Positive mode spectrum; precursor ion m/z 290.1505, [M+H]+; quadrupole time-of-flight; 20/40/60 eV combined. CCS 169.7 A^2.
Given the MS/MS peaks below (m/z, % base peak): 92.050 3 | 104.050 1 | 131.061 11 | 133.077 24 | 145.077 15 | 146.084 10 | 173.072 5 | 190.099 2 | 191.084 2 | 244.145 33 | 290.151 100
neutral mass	289.1426
formula	C15H19N3O3
precursor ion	C15H20N3O3+
neutral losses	CH2O2 (formic acid (or H2O + CO)) to 244.145
smiles	Cc1nc2ccccc2n1CC(=O)NC(C(=O)O)C(C)C
